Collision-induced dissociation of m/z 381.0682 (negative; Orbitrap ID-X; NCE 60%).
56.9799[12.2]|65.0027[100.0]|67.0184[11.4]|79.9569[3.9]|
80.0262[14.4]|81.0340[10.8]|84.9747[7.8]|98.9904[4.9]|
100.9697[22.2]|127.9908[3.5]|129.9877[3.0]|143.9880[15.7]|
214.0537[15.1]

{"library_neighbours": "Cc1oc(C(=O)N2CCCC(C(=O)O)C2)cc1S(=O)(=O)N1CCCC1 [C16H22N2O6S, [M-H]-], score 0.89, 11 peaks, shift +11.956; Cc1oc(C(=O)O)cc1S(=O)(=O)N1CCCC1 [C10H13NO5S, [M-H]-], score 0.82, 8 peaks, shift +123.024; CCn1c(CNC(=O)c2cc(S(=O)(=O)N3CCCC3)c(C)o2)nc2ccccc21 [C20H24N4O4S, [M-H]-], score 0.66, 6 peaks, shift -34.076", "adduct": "[M-H]-", "formula": "C17H19ClN2O4S", "precursor_ion": "C17H18ClN2O4S-", "smiles": "Cc1ccc(Cl)cc1NC(=O)c1cc(S(=O)(=O)N2CCCC2)c(C)o1"}
